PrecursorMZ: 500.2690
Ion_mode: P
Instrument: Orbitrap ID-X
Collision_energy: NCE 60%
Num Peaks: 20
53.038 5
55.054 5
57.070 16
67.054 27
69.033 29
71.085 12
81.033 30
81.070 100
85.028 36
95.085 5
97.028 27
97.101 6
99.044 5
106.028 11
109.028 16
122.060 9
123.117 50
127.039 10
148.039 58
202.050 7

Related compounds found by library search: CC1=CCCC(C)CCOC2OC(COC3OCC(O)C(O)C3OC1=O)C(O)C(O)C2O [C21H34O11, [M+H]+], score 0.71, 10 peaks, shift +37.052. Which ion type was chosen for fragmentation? [M+NH4]+. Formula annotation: C21H38O12.
